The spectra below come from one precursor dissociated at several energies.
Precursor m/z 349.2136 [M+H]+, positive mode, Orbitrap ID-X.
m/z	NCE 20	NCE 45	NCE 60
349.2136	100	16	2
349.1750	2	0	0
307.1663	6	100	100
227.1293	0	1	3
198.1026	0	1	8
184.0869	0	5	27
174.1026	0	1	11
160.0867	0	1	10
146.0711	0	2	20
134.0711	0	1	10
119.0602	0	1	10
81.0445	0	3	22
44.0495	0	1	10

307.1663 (C17H19N6+) becomes the base peak at high energy, while 349.2136 (C20H25N6+) holds that role at low energy.
Question: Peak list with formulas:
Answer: 307.1663 C17H19N6+, 184.0869 C11H10N3+, 174.1026 C10H12N3+, 146.0711 C8H8N3+, 119.0602 C7H7N2+, 81.0445 C4H5N2+
Question: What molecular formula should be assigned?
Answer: C20H24N6
Question: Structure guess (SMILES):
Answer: CC(C)n1c(N2CC3CN(c4ccncn4)CC3C2)nc2ccccc21
